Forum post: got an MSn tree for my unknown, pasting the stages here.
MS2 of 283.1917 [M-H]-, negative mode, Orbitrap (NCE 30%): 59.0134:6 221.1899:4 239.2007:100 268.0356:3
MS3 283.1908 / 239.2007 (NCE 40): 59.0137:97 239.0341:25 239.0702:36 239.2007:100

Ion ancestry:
C16H27O4-, minus CO2 gives C15H27O2-
formula	C16H28O4
smiles	CCCCCCC1OC23OC1CCC2CCC(O)C3O
